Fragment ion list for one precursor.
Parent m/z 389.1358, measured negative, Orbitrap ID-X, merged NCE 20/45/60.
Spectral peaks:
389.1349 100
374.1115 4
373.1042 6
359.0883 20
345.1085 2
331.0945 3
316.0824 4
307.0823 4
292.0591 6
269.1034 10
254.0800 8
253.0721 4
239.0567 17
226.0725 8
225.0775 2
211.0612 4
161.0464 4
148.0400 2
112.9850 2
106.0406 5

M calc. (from [M-H]-): 389.1358 + 1.0073 = 390.1431 Da
Mass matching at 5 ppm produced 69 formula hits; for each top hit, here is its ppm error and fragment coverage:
C15H19ClN10O -0.3 ppm, 84%
C20H26N2O2S2 -1.3 ppm, 71%
C16H23FN2O8 -2.0 ppm, 88%
C20H18N6O3 -2.5 ppm, 98%
C11H20FN10O3P -2.8 ppm, 88%
Fragment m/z 106.0406 (C5H4N3-) is derivable from C20H18N6O3 only; C16H23FN2O8 lacks the atoms for it.
Fragments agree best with C20H18N6O3, which has 15 rings plus double bonds and a -2.5 ppm error.
Annotated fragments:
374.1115 C19H14N6O3-, loss of a methyl radical (CH3)
373.1042 C19H13N6O3-, loss of CH4
359.0883 C18H11N6O3-, loss of C2H6
269.1034 C14H13N4O2-, loss of C6H4N2O
253.0721 C13H9N4O2-, loss of C7H8N2O
106.0406 C5H4N3-, loss of C15H13N3O3
Structural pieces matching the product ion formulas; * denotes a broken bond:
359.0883 *Oc1ccc(-c2cc3nccn3c(Nc3ncccc3C(N)=O)n2)cc1O*
269.1034 *Nc1nc(-c2ccc(OC)c(OC)c2)cc2nccn12
Here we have BAY 61-3606, C20H18N6O3, whose SMILES is COc1ccc(-c2cc3nccn3c(Nc3ncccc3C(N)=O)n2)cc1OC.
Into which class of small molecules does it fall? Diazines / Pyrimidines and pyrimidine derivatives
